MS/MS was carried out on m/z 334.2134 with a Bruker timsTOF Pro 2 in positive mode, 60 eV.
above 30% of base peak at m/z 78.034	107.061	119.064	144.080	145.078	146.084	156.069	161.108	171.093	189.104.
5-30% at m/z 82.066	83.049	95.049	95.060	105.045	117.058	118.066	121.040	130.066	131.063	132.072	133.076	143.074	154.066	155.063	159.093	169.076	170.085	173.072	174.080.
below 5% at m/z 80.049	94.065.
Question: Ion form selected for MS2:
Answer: [M+H]+
Question: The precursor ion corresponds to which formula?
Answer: C18H28N3O3+
Question: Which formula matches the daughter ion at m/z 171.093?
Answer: C11H11N2+
Question: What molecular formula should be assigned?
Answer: C18H27N3O3
Question: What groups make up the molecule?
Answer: amide, alcohol, aniline nitrogen, pyridine, pyrrolidine
Question: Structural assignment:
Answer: CCOC1CC(O)(CNC(=O)C2CN(c3ccccn3)CC2C)C1
